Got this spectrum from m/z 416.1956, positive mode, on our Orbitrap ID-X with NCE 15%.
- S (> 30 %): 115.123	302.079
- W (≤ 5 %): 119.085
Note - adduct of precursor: [M+H]+. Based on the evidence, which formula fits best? C23H24F3N3O. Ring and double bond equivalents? 12. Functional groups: phenol; tertiary amine; benzene ring; pyridine; piperazine; trifluoromethyl. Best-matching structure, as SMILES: c1cnc2c(O)c(C(c3ccc(C(F)(F)F)cc3)N3CCN(CC)CC3)ccc2c1.
